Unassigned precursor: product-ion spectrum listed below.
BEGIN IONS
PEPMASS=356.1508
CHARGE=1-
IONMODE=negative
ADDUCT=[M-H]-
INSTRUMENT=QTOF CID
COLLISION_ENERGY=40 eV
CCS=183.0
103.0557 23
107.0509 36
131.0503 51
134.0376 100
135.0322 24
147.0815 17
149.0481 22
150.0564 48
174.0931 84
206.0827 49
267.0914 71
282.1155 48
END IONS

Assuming [M-H]-, what neutral mass results? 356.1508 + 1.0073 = 357.1581 Da.
Taking C20H23NO5 from the 56 candidates at 10 ppm (+1.3 ppm error, RDBE 10).
My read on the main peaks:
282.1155 C17H16NO3-, loss of C3H6O2
206.0827 C11H12NO3-, loss of C9H10O2
174.0931 C11H12NO-, loss of C9H10O4
134.0376 C8H6O2-, loss of C12H16NO3
131.0503 C9H7O-, loss of C11H15NO4
107.0509 C7H7O-, loss of C13H15NO4
103.0557 C8H7-, loss of C12H15NO5
Portions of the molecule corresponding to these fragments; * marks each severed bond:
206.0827 *C(=O)NC(C)c1cc(OC)ccc1OC
174.0931 *c1ccc(CCC(=O)NC(*)C)cc1
134.0376 *Cc1ccc(C(=O)O)cc1
103.0557 *CCc1ccc(*)cc1
Best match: COc1ccc(OC)c(C(C)NC(=O)CCc2ccc(C(=O)O)cc2)c1 [C20H23NO5]
